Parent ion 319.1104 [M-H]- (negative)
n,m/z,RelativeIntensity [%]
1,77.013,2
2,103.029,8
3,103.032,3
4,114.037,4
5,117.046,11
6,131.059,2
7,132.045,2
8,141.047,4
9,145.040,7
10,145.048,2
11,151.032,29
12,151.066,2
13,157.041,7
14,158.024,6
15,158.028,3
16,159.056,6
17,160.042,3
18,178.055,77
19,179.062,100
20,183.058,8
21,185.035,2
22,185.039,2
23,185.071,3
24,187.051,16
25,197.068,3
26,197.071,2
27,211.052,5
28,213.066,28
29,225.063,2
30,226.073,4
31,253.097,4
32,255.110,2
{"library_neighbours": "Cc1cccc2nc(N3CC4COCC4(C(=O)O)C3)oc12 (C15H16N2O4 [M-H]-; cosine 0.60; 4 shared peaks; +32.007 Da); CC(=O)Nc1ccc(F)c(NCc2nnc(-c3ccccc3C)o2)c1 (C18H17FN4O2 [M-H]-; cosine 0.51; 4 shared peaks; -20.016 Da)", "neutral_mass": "320.1172", "formula": "C16H17FN2O4", "name": "rac-(1R,3S)-3-[(7-fluoro-2-oxo-1,2,3,4-tetrahydroquinolin-6-yl)carbamoyl]cyclopentane-1-carboxylic acid", "smiles": "O=C1CCc2cc(NC(=O)C3CCC(C(=O)O)C3)c(F)cc2N1", "instrument": "Bruker timsTOF Pro 2", "collision_energy": "60 eV", "ccs": "180.0"}
